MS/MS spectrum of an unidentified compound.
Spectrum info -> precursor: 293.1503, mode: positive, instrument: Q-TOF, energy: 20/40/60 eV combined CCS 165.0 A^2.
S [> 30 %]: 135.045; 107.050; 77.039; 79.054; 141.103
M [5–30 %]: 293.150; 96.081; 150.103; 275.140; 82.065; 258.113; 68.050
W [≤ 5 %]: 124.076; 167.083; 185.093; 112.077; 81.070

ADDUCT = [M+H]+
FORMULA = C15H20N2O4
GROUPS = amide; alcohol; piperidine; furan
SMILES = C1CCN(C(=O)c2ccoc2C2CC2)CC1(O)CC(N)=O
